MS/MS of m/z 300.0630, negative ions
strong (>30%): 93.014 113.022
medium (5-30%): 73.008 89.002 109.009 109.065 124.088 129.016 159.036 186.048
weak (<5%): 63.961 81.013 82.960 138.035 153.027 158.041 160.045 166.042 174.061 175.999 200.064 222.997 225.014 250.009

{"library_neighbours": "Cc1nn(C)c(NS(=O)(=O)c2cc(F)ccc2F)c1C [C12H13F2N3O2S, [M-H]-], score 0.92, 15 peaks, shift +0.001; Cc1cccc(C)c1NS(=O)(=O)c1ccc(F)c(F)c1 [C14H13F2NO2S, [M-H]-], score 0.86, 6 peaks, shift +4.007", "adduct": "[M-H]-", "formula": "C12H13F2N3O2S", "fragments": "113.022 C6H3F2-, 93.014 C6H2F-, 73.008 C6H-", "groups": "sulfonamide, benzene ring, pyrazole, aryl fluoride", "smiles": "S(=O)(=O)(Nc1c(C)c(C)nn1C)c1cccc(F)c1F", "instrument": "Bruker timsTOF Pro 2", "collision_energy": "60 eV", "ccs": "159.2"}
